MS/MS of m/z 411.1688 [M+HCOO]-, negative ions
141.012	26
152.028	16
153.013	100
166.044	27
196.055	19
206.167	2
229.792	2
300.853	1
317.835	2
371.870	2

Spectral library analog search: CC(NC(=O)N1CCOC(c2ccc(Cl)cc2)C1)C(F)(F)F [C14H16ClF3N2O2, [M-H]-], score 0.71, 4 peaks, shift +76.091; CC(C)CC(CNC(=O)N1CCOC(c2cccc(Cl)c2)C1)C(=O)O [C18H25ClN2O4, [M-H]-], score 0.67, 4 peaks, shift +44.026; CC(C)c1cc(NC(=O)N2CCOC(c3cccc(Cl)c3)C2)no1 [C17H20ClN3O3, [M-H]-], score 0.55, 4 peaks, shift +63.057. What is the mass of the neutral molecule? 366.1710. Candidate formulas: C19H27ClN2O3 (-1.2 ppm), C14H24F2N4O5 (-2.4 ppm), C13H19FN10O2 (+8.1 ppm); 62 CHNOPSFCl formulas within 10 ppm. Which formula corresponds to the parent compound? C19H27ClN2O3. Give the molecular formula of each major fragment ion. 166.044 C9H9ClN-; 153.013 C8H6ClO-; 141.012 C7H6ClO-. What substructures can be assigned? urea; benzene ring; morpholine; aryl chloride. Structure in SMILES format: CC1(C)CC(CNC(=O)N2CCOC(c3cccc(Cl)c3)C2)CCO1. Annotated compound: 2-(3-chlorophenyl)-N-[(2,2-dimethyloxan-4-yl)methyl]morpholine-4-carboxamide. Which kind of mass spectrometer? Bruker timsTOF Pro 2. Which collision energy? 60 eV. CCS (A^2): 203.2.
